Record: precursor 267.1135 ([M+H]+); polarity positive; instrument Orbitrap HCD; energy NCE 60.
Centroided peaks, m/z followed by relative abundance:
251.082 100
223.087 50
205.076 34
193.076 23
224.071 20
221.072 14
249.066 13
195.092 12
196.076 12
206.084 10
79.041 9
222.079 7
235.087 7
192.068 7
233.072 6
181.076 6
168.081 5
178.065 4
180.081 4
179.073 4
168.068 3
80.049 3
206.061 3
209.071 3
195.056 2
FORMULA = C16H14N2O2
SMILES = COc1ccc(C=C(C#N)c2cccnc2)cc1OC
